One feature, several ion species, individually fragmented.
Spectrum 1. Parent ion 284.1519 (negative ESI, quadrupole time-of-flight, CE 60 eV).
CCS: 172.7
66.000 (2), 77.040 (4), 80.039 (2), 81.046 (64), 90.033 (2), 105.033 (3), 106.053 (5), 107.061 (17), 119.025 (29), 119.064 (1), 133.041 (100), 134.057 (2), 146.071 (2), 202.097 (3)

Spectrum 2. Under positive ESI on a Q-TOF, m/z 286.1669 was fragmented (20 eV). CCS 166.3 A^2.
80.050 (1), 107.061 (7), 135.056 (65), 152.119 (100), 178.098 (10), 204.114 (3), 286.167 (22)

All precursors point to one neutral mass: 285.1592 from 284.1519 as [M-H]-; 285.1596 from 286.1669 as [M+H]+.
Question: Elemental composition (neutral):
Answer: C15H19N5O
Question: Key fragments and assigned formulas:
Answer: from the [M+H]+ precursor, 204.114 C11H14N3O+, 178.098 C9H12N3O+, 152.119 C8H14N3+, 135.056 C7H7N2O+, 107.061 C6H7N2+
Question: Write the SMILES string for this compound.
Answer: [nH]1cc(C(=O)N2CCC(n3cc(C)cn3)C2)c(C2CC2)n1
